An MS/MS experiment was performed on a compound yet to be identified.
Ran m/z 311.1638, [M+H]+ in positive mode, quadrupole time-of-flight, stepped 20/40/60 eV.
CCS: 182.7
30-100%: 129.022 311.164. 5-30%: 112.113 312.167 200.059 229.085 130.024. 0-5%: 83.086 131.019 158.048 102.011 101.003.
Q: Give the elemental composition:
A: C15H23ClN4O
Q: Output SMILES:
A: Cn1cc(Cl)c(CNC(=O)C2CN(C3CCCCC3)C2)n1
